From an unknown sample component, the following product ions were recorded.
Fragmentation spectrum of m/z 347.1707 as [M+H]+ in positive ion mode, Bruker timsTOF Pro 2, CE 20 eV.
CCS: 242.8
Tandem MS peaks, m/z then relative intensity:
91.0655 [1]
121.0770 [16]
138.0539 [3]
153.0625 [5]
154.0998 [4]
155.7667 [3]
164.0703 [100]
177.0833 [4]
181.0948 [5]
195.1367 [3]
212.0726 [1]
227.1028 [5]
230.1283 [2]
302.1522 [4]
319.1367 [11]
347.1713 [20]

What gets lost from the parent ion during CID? CH3NO (formamide (or NH3 + CO)) to 302.1522. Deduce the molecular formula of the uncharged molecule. C17H22N4O4. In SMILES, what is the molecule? n1c(C)ccc(C(=O)NCC2CCCC23NC(=O)NC3=O)c1OCC. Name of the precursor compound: N-({2,4-dioxo-1,3-diazaspiro[4.4]nonan-6-yl}methyl)-2-ethoxy-6-methylpyridine-3-carboxamide.
